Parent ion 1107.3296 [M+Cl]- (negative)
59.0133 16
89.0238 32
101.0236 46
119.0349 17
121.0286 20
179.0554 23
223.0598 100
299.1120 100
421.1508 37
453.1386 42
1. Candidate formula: C48H64O27
2. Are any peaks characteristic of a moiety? 59.0133 = acetate or sugar cross-ring ion
3. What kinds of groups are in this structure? ester, alcohol, methoxy, glycoside, benzene ring
4. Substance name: GI-3
5. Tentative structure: O1C=C(C(=O)OC)C(CC(=O)OCC2OC(OCCc3ccc(OC(=O)CC4C(C(=O)OC)=COC(OC5OC(CO)C(O)C(O)C5O)C4=CC)cc3)C(O)C(O)C2O)C(=CC)C1OC1OC(CO)C(O)C(O)C1O
6. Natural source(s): Ligustrum lucidum, Fraxinus excelsior and 1 more
7. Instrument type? Orbitrap ID-X
8. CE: NCE 30%
